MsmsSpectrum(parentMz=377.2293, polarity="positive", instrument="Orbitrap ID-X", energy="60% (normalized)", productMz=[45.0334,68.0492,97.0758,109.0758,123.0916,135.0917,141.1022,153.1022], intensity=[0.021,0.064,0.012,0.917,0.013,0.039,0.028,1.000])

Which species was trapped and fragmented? [M+H]+
Q: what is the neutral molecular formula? C18H28N6O3
What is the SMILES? Cc1nn(CCO)c(C)c1CNC1CCN(c2cc(=O)n(C)c(=O)n2C)C1
